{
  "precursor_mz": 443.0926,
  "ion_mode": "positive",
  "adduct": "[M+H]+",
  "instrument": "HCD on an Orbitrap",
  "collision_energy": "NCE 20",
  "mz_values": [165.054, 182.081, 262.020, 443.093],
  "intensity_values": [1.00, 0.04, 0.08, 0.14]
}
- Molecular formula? C21H19ClN4O3S
- Predicted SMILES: c1(OC)cccc(C(=O)NCCc2csc3nc(-c4ccc(Cl)cc4)nn23)c1OC
